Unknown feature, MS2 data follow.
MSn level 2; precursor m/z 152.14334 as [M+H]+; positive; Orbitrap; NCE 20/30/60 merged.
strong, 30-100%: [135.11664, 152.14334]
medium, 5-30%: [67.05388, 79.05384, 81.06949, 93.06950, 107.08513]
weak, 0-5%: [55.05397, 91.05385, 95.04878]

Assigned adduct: [M+H]+. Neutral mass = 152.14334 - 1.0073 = 151.1361 Da.
The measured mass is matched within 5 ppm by C10H17N alone (-0.2 ppm, RDBE 3).
Explained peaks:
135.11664 C10H15+, loss of ammonia (H3N)
107.08513 C8H11+, loss of C2H7N
93.06950 C7H9+, loss of C3H9N
81.06949 C6H9+, loss of C4H9N
79.05384 C6H7+, loss of C4H11N
The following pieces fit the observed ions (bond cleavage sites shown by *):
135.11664 *C12CC3CC(CC(C3)C1)C2
Pretty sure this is amantadine, C10H17N, SMILES NC12CC3CC(CC(C3)C1)C2.
